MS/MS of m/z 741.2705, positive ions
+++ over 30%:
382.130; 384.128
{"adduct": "[2M+Na]+", "neutral_mass": "359.1401", "formula": "C19H22ClN3O2", "rdbe": "10", "instrument": "Bruker timsTOF Pro 2", "collision_energy": "stepped 20/40/60 eV", "ccs": "278.0"}
